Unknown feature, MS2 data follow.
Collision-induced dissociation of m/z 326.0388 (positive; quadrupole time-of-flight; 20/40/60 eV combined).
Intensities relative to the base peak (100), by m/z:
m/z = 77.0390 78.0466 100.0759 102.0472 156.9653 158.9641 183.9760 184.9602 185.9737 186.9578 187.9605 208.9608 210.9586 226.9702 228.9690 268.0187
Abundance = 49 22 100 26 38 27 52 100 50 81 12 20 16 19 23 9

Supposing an [M+H]+ ion, M works out to 326.0388 - 1.0073 = 325.0315 Da.
Elemental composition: C14H16BrNO3, +0.5 ppm, RDBE 7.
Going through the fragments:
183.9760 C7H7BrN+, loss of C7H10O3
156.9653 C6H6Br+, loss of C8H11NO3
102.0472 C8H6+, loss of C6H11BrNO3
100.0759 C5H10NO+, loss of C9H7BrO2
77.0390 C6H5+, loss of C8H12BrNO3; phenyl
Explained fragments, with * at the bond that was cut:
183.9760 *NC(*)c1ccc(Br)cc1
156.9653 *c1ccc(Br)cc1
100.0759 *NC(=O)CCC=C
77.0390 *c1ccc(*)cc1
Answer: 3-(4-bromophenyl)-3-(pent-4-enamido)propanoic acid; C14H16BrNO3; C=CCCC(=O)NC(CC(=O)O)c1ccc(Br)cc1
